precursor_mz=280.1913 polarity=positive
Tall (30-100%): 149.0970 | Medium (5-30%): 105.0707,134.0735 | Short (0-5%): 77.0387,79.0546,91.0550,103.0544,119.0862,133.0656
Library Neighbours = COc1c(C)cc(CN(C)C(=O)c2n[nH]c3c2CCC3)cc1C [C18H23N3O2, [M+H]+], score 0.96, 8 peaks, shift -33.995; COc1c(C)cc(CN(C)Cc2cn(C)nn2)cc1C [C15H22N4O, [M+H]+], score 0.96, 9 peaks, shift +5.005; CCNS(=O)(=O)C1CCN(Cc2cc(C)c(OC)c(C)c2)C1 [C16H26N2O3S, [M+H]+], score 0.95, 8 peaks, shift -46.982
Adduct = [M+H]+
Neutral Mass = 279.1834
Formula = C16H25NO3
Precursor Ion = C16H26NO3+
Diagnostic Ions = 91.0550 = benzyl/tropylium
Smiles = O(C)c1c(C)cc(CN2CC(OC)CC2CO)cc1C
Instrument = Bruker timsTOF Pro 2
Collision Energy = 40 eV
Ccs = 168.0
